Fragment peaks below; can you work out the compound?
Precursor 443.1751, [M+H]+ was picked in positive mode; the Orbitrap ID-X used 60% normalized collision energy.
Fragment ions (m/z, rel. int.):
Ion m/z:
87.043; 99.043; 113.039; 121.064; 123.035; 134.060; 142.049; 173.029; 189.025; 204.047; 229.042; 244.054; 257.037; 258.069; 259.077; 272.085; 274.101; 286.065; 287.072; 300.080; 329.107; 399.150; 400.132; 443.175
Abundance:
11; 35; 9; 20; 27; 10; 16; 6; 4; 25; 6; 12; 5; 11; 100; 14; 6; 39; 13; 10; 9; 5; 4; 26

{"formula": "C22H26N4O4S", "smiles": "COc1ccc(-n2c(N(C)C)nc3cc(C(=O)N4CCC5(CC4)OCCO5)sc32)cc1"}
